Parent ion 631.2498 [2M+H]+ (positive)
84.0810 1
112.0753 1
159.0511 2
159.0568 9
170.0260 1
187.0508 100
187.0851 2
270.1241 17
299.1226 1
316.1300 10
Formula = C16H17N3O4
Smiles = Cc1nc(-c2cccc(C(=O)N3CCCC(C(=O)O)C3)c2)no1
Instrument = Bruker timsTOF Pro 2
Collision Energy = 60 eV
Ccs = 230.5
